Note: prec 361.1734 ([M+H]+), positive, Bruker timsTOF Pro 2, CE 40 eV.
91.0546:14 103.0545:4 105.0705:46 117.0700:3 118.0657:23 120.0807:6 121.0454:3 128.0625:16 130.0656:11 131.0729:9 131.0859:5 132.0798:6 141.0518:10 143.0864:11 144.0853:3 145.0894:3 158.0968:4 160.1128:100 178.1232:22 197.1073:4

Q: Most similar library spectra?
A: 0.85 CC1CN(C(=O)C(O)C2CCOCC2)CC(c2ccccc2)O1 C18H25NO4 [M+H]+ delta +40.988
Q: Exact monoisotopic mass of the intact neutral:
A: 360.1649
Q: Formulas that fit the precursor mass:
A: C20H22F2N2O2 (+3.3 ppm), C15H28F3O4P (-4.5 ppm), C14H24N4O7 (+4.5 ppm); 70 CHNOPSFCl formulas within 10 ppm
Q: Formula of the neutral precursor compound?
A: C20H22F2N2O2
Q: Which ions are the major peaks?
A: 178.1232 C11H16NO+, 128.0625 C10H8+, 118.0657 C8H8N+
Q: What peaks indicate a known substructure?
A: 91.0546 = benzyl/tropylium
Q: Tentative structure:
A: CC1CN(C(=O)NCCc2c(F)cccc2F)CC(c2ccccc2)O1
